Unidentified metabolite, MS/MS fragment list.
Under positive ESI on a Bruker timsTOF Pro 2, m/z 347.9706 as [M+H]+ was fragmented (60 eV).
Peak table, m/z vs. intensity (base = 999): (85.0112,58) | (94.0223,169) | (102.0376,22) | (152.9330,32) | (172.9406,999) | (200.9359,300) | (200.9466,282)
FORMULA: C12H11BrFNO3S
SMILES: O=C(NC1(C(=O)O)CCSC1)c1ccc(Br)c(F)c1
